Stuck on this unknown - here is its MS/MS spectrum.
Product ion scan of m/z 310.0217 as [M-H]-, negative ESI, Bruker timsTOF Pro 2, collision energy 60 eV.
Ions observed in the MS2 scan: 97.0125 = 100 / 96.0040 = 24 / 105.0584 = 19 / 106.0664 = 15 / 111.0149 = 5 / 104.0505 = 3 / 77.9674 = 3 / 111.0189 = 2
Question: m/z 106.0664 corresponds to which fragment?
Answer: C7H8N-
Question: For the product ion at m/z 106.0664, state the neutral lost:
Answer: C6H4O4S2
Question: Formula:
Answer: C13H13NO4S2
Question: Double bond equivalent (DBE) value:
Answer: 8
Question: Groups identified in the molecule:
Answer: carboxylic acid, aniline nitrogen, sulfonamide, benzene ring, thiophene
Question: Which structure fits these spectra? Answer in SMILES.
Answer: Cc1ccc(S(=O)(=O)Nc2ccc(C)c(C(=O)O)c2)s1
Question: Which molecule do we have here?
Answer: 2-methyl-5-(5-methylthiophene-2-sulfonamido)benzoic acid
